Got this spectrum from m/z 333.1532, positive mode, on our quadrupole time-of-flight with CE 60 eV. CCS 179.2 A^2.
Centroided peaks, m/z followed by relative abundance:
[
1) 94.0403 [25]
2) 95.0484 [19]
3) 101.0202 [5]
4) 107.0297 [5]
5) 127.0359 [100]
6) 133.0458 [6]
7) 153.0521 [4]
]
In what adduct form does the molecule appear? [M+H]+. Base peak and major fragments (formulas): 153.0521 C9H7F2+, 127.0359 C7H5F2+, 107.0297 C7H4F+, 94.0403 C4H4N3+. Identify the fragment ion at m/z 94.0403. C4H4N3+. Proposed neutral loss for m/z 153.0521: C8H12N4O. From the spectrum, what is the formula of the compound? C17H18F2N4O. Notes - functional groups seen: amide, aniline nitrogen, benzene ring, aryl fluoride. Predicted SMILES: N(CC1(c2c(F)cccc2F)CCCC1)C(=O)c1nccnc1N.
